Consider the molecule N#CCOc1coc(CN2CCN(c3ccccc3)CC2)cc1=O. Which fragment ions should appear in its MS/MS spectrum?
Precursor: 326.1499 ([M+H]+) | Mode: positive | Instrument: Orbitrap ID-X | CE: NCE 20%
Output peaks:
mz,intensity,formula
120.0806,4,C8H10N+
159.0913,10,C10H11N2+
160.0992,32,C10H12N2+
162.1148,10,C10H14N2+
173.1070,3,C11H13N2+
286.1309,34,C16H18N2O3+
326.1493,100,C18H20N3O3+
